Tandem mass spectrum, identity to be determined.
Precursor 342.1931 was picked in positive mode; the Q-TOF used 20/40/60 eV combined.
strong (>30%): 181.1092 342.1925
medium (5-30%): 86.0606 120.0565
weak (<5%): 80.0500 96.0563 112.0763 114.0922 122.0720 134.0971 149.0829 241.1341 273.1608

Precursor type [M+H]+; M(neutral) = 342.1931 - 1.0073 = 341.1858 Da.
Mass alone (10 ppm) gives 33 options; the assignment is C18H23N5O2, error +1.9 ppm, RDBE 10.
Annotated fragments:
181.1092 C8H13N4O+, loss of C10H11NO
149.0829 C7H9N4+, loss of C11H15NO2
120.0565 C6H6N3+, loss of C12H18N2O2
86.0606 C4H8NO+, loss of C14H16N4O
Which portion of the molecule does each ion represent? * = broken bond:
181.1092 *CN1CC(OC)CC1c1ncn[nH]1
149.0829 *CN1CC(*)CC1c1ncn[nH]1
The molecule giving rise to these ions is COC1CC(c2ncn[nH]2)N(CC(=O)N2CCc3ccccc3C2)C1 (C18H23N5O2).
